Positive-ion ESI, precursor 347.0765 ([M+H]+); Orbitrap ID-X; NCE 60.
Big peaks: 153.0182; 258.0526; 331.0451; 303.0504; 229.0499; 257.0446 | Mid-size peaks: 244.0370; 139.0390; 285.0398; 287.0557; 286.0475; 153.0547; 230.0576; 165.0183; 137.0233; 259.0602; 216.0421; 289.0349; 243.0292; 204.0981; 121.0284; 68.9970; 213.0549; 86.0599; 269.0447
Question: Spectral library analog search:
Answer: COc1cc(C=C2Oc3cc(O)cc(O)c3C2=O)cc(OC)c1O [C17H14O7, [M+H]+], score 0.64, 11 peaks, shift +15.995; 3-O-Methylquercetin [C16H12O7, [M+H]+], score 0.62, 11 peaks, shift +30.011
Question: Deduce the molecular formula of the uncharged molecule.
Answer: C17H14O8
Question: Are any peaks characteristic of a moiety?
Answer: 153.0182 = flavonoid A-ring RDA ion (1,3A+)
Question: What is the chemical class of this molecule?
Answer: Phenylpropanoids and polyketides / Flavonoids
Question: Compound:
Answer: Syringetin
Question: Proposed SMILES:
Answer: COc1cc(-c2oc3cc(O)cc(O)c3c(=O)c2O)cc(OC)c1O
Question: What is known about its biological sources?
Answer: Pinus halepensis, Pinus brutia
